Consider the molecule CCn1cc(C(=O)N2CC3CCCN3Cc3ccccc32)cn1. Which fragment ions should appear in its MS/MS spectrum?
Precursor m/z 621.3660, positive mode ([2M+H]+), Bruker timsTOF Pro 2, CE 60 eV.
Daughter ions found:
strong (>30%): 123.055
medium (5-30%): 95.024 187.125 228.114 311.185
weak (<5%): 172.114 190.122
CCS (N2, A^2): 240.6
